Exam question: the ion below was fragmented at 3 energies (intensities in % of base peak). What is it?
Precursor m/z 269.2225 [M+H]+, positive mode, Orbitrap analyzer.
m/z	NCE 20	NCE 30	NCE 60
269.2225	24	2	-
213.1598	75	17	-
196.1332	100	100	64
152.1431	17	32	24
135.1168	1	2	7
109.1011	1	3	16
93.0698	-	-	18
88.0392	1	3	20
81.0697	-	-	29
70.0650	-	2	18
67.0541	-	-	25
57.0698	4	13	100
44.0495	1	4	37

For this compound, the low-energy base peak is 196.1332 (C11H18NO2+) and the high-energy base peak is 57.0698 (C4H9+).
Fragments	213.1598 C11H21N2O2+; 196.1332 C11H18NO2+; 152.1431 C10H18N+; 109.1011 C8H13+; 93.0698 C7H9+; 88.0392 C3H6NO2+; 81.0697 C6H9+; 70.0650 C4H8N+
Formula	C15H28N2O2
Smiles	CC(C)(C)OC(=O)N1CCC2(CCC(N)CC2)CC1
